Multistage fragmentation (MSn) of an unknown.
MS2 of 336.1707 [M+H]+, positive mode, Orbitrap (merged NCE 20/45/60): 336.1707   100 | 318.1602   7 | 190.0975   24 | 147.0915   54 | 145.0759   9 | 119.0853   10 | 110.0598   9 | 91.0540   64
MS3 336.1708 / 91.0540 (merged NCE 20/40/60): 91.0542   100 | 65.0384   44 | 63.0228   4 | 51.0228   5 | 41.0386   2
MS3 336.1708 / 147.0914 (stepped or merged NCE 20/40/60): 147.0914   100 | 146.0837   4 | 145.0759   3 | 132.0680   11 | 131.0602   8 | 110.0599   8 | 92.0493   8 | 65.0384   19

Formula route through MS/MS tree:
C20H22N3O2+, minus C13H15N3O2 gives C7H7+
C20H22N3O2+, minus C11H11NO2 gives C9H11N2+
1. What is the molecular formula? C20H21N3O2
2. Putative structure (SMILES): CCC(C(=O)Nc1c(C)nc2ccc(C)cn2c1=O)c1ccccc1
